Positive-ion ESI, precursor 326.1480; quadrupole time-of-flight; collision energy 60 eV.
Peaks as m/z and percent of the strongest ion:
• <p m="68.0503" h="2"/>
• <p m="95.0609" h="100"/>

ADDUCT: [M+H]+
NEUTRAL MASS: 325.1402
FORMULA: C16H18F3N3O
SMILES: c1(CN2CC(O)CC2c2ccc(C(F)(F)F)cc2)ccn(C)n1
NAME: rac-(3R,5S)-1-[(1-methyl-1H-pyrazol-3-yl)methyl]-5-[4-(trifluoromethyl)phenyl]pyrrolidin-3-ol
